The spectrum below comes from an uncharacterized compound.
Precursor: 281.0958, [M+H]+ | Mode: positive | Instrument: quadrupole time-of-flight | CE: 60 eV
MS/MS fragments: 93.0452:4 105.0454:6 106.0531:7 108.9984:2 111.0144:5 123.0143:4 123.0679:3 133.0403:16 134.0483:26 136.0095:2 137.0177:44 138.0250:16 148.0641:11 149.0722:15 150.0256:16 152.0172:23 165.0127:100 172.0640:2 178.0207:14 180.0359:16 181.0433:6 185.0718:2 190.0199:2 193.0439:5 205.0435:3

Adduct [M+H]+ -> M = 281.0958 - 1.0073 = 280.0885 Da
My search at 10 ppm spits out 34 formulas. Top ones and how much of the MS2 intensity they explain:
C13H16N2O3S +1.3 ppm, 100%
C12H18ClFO4 +2.7 ppm, 64%
C11H18FO5P +3.3 ppm, 64%
C7H17N6O2PS +5.0 ppm, 67%
Preferred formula C13H16N2O3S -- +1.3 ppm, RDBE 7, strongest fragment support.
My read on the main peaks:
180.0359 C8H8N2OS+, loss of C5H9O2
165.0127 C7H5N2OS+, loss of C6H12O2
150.0256 C7H6N2S+, loss of C6H11O3
138.0250 C6H6N2S+, loss of C7H11O3
137.0177 C6H5N2S+, loss of C7H12O3
134.0483 C7H6N2O+, loss of C6H11O2S
133.0403 C7H5N2O+, loss of C6H12O2S
Confirmed: n1c(SCC2COCOC2)[nH]c2cc(OC)ccc12 (C13H16N2O3S).
